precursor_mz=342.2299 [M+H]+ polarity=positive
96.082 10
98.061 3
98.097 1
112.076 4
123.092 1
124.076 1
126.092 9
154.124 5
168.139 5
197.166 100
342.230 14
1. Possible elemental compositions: C11H29ClFN9 (+2.3 ppm), C19H27N5O (+3.1 ppm), C15H33ClFN3O2 (-5.6 ppm), C16H31N5OS (-6.8 ppm); 16 CHNOPSFCl formulas within 10 ppm
2. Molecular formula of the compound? C19H27N5O
3. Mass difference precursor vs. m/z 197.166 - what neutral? C8H7N3
4. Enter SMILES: CC(C)CNC(=O)C1CCN(Cc2nncn2-c2ccccc2)CC1
5. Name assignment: N-(2-methylpropyl)-1-[(4-phenyl-4H-1,2,4-triazol-3-yl)methyl]piperidine-4-carboxamide
6. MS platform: Bruker timsTOF Pro 2
7. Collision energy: stepped 20/40/60 eV
8. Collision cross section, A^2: 187.5
